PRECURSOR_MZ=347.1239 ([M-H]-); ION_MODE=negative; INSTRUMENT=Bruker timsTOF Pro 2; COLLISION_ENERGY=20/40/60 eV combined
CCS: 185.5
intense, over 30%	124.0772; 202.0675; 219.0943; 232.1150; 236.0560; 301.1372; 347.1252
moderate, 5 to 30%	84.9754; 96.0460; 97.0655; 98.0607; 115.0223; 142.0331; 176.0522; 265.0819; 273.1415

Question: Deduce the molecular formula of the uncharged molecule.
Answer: C18H21FN2O2S
Question: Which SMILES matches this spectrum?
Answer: O=C(NC1CC1c1ccc(F)cc1)C1CSCN1C(=O)C1CCC1
